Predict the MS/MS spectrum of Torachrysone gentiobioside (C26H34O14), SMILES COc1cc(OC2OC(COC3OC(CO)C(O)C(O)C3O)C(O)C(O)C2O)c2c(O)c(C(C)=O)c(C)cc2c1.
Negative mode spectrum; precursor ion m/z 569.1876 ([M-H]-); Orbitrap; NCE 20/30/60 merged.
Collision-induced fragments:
(215.0354 0.023); (230.0587 0.522) = C13H10O4-; (245.0820 1.000) = C14H13O4-
